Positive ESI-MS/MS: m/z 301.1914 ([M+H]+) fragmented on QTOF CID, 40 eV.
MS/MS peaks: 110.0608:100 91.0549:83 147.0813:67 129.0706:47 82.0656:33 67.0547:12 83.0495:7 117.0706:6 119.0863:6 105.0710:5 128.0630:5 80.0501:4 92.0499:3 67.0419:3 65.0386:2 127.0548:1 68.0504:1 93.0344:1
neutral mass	300.1838
precursor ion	C18H25N2O2+
formula	C18H24N2O2
smiles	CN(C)C(CNC(=O)CCCc1ccccc1)c1ccco1
name	N-[2-(dimethylamino)-2-(furan-2-yl)ethyl]-4-phenylbutanamide
